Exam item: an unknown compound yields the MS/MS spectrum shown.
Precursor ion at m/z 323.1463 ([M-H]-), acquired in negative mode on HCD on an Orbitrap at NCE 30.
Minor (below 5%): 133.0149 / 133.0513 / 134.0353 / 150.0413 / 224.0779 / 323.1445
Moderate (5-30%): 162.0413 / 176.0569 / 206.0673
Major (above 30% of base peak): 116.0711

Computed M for [M-H]-: 323.1463 + 1.0073 = 324.1536
Even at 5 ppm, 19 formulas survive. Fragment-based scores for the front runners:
C12H24N2O8 +1.0 ppm, 65%
C13H28N2O3S2 -1.7 ppm, 77%
C13H20N6O4 -3.2 ppm, 100%
Flag: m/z 134.0353 has no C13H28N2O3S2-derived formula; C13H20N6O4 gives C6H4N3O-.
C13H20N6O4 accounts for the largest share of fragment intensity and is selected (-3.2 ppm, RDBE 7).
Can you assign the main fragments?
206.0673 C8H8N5O2-, loss of C5H11NO2
176.0569 C7H6N5O-, loss of C6H13NO3
162.0413 C6H4N5O-, loss of C7H15NO3
150.0413 C5H4N5O-, loss of C8H15NO3
134.0353 C6H4N3O-, loss of C7H15N3O3
116.0711 C5H10NO2-, loss of C8H9N5O2
Fragment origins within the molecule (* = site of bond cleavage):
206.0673 *CCOCn1cnc2c(=O)nc(N)[nH]c21
162.0413 *Cn1cnc2c(=O)nc(N)[nH]c21
150.0413 *n1cnc2c(=O)nc(N)[nH]c21
116.0711 *OC(=O)C(N)C(C)C
Likely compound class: Carboxylic acids and derivatives / Amino acids, peptides, and analogues
Answer: Valacyclovir; C13H20N6O4; C(N)(C(=O)OCCOCn1cnc2c(=O)nc(N)[nH]c21)C(C)C
